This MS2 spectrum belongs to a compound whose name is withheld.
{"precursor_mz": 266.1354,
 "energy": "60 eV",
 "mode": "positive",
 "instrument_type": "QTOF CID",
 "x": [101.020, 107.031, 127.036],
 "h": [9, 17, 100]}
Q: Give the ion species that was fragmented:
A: [M+H-CH3OH]+
Q: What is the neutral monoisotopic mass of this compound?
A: 297.1540
Q: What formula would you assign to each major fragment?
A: 127.036 C7H5F2+
Q: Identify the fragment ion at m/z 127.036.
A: C7H5F2+
Q: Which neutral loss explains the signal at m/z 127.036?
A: C8H13NO
Q: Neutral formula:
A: C16H21F2NO2
Q: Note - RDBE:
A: 6
Q: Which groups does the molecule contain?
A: amide, methoxy, benzene ring, aryl fluoride
Q: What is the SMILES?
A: COCC1CCC1NC(=O)CCCc1cc(F)ccc1F
